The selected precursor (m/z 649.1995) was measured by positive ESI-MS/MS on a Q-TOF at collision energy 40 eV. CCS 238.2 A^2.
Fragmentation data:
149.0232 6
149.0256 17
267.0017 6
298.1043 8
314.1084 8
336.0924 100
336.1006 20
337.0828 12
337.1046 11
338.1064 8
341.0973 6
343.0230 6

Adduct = [2M+Na]+
Neutral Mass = 313.1063
Formula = C16H15N3O4
Fragments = 149.0232 C8H5O3+
Rdbe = 11
Smiles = Cc1noc(C23CC(CN2C(=O)c2cccc(C(=O)O)c2)C3)n1
